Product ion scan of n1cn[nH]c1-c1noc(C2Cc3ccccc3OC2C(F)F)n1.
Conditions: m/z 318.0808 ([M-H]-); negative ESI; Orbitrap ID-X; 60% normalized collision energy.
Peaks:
41.998:4 66.010:13 80.025:14 107.024:11 108.032:100
